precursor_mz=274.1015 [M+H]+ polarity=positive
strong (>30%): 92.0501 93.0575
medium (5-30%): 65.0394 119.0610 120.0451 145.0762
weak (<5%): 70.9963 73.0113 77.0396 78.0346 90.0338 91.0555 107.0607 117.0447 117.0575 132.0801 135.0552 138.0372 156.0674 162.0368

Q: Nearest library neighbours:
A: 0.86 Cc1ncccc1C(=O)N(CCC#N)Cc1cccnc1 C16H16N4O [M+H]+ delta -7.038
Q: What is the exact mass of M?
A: 273.0936
Q: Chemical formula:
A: C14H15N3OS
Q: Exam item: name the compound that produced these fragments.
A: N-cyclopropyl-6-methyl-N-(4-methyl-1,3-thiazol-2-yl)pyridine-3-carboxamide
Q: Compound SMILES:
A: Cc1ccc(C(=O)N(c2nc(C)cs2)C2CC2)cn1
Q: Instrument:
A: Bruker timsTOF Pro 2
Q: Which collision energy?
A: 60 eV
Q: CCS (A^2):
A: 161.8
